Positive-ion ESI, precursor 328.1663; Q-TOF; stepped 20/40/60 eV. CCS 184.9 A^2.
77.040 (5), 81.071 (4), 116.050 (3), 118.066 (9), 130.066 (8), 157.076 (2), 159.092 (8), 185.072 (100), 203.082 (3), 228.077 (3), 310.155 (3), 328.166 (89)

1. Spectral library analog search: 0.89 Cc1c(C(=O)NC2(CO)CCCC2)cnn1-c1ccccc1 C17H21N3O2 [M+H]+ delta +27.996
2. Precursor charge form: [M+H]+
3. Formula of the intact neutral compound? C18H21N3O3
4. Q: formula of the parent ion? C18H22N3O3+
5. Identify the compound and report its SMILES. Cc1c(C(=O)NC2CCCCC2C(=O)O)cnn1-c1ccccc1
